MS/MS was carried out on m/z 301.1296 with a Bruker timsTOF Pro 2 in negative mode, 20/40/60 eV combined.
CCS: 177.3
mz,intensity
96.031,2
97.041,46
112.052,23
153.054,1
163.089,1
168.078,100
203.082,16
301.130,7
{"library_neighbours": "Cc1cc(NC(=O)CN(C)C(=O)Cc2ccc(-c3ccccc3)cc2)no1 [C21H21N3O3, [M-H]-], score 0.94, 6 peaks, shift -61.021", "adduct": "[M-H]-", "formula": "C15H18N4O3", "fragments": "203.082 C11H11N2O2-; 168.078 C7H10N3O2-; 112.052 C4H6N3O-; 97.041 C4H5N2O-", "groups": "amide; primary amine; benzene ring", "smiles": "Cc1cc(NC(=O)CN(C)C(=O)C(N)c2ccccc2)no1", "name": "2-amino-N-methyl-N-{[(5-methyl-1,2-oxazol-3-yl)carbamoyl]methyl}-2-phenylacetamide"}
